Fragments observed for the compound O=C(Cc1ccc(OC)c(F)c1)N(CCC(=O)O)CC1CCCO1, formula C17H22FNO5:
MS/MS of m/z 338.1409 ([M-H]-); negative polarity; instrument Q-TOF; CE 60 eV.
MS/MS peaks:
70.0681 (39), 98.0607 (24), 124.0330 (999), 150.0118 (66), 172.0969 (223)
